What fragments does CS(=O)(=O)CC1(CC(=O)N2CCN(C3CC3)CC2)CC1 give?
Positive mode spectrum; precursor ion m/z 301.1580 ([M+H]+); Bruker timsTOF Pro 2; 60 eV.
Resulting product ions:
81.0012 100 CH5O2S+
82.0658 44 C5H8N+
83.0493 23 C5H7O+
83.0607 39 C4H7N2+
84.0686 41 C4H8N2+
84.0814 57 C5H10N+
85.0762 32 C4H9N2+
96.0813 26 C6H10N+
97.0763 27 C5H9N2+
98.0972 96 C6H12N+
109.0766 18 C6H9N2+
111.0922 18 C6H11N2+
123.0923 15 C7H11N2+
125.1092 19 C7H13N2+
127.1236 44 C7H15N2+
153.1031 15 C8H13N2O+
Ion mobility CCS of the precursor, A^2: 163.2
